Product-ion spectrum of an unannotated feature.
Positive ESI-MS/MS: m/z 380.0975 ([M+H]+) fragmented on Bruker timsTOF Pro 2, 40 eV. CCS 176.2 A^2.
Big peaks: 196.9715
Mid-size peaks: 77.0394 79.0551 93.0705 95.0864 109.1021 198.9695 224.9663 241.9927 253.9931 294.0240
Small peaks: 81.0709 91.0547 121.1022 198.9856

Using [M+H]+, the arithmetic 380.0975 - 1.0073 gives 379.0902 Da for M.
Elemental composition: C17H22BrN3O2, +1.8 ppm, RDBE 8.
How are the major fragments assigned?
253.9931 C9H9BrN3O+, loss of C8H14O
241.9927 C8H9BrN3O+, loss of C9H14O
224.9663 C8H6BrN2O+, loss of C9H17NO
196.9715 C7H6BrN2+, loss of C10H17NO2
93.0705 C7H9+, loss of C10H14BrN3O2
Suggested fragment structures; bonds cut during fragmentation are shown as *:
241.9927 *N(*)C(=O)c1nc(C2CC2)ncc1Br
224.9663 *C(=O)c1nc(C2CC2)ncc1Br
196.9715 *c1nc(C2CC2)ncc1Br
This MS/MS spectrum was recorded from O=C(c1nc(C2CC2)ncc1Br)N1CCCC1C1CCOCC1, which has the formula C17H22BrN3O2.
